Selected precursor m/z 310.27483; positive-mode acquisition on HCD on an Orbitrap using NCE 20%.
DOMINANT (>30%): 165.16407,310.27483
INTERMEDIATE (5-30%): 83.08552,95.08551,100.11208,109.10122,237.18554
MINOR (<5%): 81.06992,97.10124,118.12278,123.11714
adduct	[M+H]+
precursor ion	C19H36NO2+
formula	C19H35NO2
rdbe	3
class	Carboxylic acid derivatives
groups	ester, tertiary amine
smiles	CCN(CC)CCOC(=O)C1(C2CCCCC2)CCCCC1
name	dicyclomine
